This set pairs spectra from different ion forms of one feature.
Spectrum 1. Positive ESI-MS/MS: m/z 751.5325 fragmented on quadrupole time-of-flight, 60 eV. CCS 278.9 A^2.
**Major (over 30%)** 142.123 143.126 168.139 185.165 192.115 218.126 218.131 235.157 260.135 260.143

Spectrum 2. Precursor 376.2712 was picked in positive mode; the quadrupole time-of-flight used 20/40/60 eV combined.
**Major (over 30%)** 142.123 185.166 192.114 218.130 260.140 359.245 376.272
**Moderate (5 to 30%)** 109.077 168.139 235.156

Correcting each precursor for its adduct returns 375.2626 from 751.5325 as [2M+H]+, 375.2639 from 376.2712 as [M+H]+.
1. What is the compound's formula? C20H33N5O2
2. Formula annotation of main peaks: from the [2M+H]+ precursor, 235.157 C12H19N4O+, 185.165 C10H21N2O+, 168.139 C10H18NO+, 142.123 C8H16NO+
3. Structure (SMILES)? c1(C2NC(=O)CCC2NC(C)CC(=O)N2CCCCCC2)cnn(CC)c1
